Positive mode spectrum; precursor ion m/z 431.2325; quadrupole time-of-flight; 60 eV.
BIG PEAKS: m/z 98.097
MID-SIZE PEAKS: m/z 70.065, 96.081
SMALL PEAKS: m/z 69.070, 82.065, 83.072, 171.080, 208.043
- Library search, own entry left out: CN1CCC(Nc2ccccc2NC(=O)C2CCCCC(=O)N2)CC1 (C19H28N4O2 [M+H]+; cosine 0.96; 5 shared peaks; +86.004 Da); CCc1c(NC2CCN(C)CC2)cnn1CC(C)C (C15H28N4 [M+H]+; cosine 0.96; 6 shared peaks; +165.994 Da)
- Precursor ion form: [M+H]+
- Possible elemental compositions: C22H31ClN6O (+1.0 ppm), C12H34N10O3S2 (-1.1 ppm), C18H38O9S (+3.6 ppm), C26H35ClO3 (-5.2 ppm); 109 CHNOPSFCl formulas within 10 ppm
- Neutral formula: C22H31ClN6O
- Exercise: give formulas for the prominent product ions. 98.097 C6H12N+; 96.081 C6H10N+; 70.065 C4H8N+
- Enter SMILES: Cc1cc(C)n(-c2ccc(Cl)c(C(=O)N(C)C3CCN(C4CCN(C)CC4)C3)n2)n1
